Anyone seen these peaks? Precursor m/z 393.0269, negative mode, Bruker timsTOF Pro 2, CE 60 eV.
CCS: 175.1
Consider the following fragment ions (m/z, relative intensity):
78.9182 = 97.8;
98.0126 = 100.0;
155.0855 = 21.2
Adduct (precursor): [M+HCOO]-. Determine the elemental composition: C13H15BrF2N2O2. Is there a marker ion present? 78.9182 = bromide. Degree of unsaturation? 6. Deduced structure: CC(C)CN(CC(N)=O)C(=O)c1cc(F)c(F)cc1Br.
